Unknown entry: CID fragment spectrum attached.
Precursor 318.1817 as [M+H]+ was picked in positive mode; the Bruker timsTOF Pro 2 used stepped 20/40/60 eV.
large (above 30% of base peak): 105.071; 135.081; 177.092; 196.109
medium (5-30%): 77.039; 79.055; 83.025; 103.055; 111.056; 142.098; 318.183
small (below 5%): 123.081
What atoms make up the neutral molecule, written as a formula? C17H23N3O3. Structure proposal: Cc1ccc(C)c(OCCC(=O)N(C)C(C)c2nc(C)no2)c1.
